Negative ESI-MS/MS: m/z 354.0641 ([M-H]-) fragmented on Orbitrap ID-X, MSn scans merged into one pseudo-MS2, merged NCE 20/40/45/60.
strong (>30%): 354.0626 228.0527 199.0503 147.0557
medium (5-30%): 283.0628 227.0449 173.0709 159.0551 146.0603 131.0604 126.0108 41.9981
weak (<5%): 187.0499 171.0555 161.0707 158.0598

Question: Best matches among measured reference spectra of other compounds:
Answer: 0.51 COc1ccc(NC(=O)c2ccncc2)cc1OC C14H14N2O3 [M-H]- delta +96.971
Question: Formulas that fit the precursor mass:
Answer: C13H14ClF4N3O2 (+0.9 ppm), C10H11FN9O3P (+2.0 ppm), C13H19F2NO4S2 (-2.8 ppm), C18H14ClN3O3 (-2.8 ppm), C17H11F2N5S (+3.0 ppm); 56 CHNOPSFCl formulas within 5 ppm
Question: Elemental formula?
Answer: C18H14ClN3O3
Question: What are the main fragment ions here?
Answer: 283.0628 C16H12ClN2O-; 227.0449 C12H7N2O3-; 199.0503 C11H7N2O2-; 147.0557 C8H7N2O-; 41.9981 CNO-
Question: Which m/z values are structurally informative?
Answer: 41.9981 = cyanate
Question: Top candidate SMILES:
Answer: N1(c2cccc(Cl)c2)CC(=O)Nc2c(oc3nc(C)cc(C)c23)C1=O
